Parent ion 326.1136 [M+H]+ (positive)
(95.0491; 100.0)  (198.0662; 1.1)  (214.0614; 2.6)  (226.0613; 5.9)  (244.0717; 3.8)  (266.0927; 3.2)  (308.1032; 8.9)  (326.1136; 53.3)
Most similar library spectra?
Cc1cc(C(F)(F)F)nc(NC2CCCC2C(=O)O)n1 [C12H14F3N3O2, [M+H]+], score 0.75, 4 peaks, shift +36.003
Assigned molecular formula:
C17H15N3O4
Fragment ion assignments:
308.1032 C17H14N3O3+, 266.0927 C15H12N3O2+, 244.0717 C12H10N3O3+, 226.0613 C12H8N3O2+, 95.0491 C6H7O+
Functional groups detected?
carboxylic acid; amide; benzene ring; furan; pyrazole
Report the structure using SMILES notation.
c1c(NC(=O)Cc2ccc(C)o2)cccc1-n1ccc(C(=O)O)n1
Which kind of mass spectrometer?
Orbitrap ID-X
Which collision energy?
NCE 20%
